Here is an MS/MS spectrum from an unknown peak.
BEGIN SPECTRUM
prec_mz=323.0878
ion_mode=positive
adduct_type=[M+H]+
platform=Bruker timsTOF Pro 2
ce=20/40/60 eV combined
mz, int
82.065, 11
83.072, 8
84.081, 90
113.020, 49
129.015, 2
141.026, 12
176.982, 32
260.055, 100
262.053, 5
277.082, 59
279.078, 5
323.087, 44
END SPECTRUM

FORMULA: C12H16F2N2O4S
SMILES: NCCCCC(NS(=O)(=O)c1cccc(F)c1F)C(=O)O
NAME: (2S)-6-amino-2-(2,3-difluorobenzenesulfonamido)hexanoic acid
